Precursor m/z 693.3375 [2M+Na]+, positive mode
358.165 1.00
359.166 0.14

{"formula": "C19H21N5O", "fragments": "358.165 C19H21N5NaO+", "instrument": "Bruker timsTOF Pro 2", "collision_energy": "20/40/60 eV combined", "ccs": "258.2"}
